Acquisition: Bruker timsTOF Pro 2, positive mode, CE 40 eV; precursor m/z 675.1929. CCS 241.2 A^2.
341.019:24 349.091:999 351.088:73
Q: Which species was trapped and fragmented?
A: [2M+Na]+
Q: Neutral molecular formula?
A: C14H16F2N4OS
Q: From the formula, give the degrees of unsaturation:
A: 8
Q: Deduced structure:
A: CC(C)n1cnnc1SCCC(=O)Nc1cc(F)cc(F)c1
Q: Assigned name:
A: N-(3,5-difluorophenyl)-3-{[4-(propan-2-yl)-4H-1,2,4-triazol-3-yl]sulfanyl}propanamide
